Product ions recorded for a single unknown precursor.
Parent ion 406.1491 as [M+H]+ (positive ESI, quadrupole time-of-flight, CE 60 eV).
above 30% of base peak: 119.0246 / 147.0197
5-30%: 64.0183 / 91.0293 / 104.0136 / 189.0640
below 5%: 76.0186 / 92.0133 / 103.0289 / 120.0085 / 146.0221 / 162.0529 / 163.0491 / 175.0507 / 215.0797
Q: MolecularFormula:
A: C19H18F3N5O2
Q: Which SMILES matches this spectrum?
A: C1CN(c2cc(C(F)(F)F)ccn2)CCN1C(=O)c1cnc2onc(CC)c2c1
